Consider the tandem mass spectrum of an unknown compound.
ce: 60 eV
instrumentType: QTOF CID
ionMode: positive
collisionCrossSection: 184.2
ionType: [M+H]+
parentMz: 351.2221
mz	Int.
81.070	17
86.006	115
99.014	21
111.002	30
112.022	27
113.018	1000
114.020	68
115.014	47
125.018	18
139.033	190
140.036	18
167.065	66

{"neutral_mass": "350.2140", "precursor_ion": "C18H31N4OS+", "fragments": "139.033 C6H7N2S+; 113.018 C4H5N2S+; 86.006 C3H4NS+", "formula": "C18H30N4OS", "rdbe": "6", "groups": "amide; tertiary amine; piperidine; piperazine; thiazole", "smiles": "CC(C)CCC(=O)N1CCN(C2CCN(c3nccs3)CC2)CC1"}
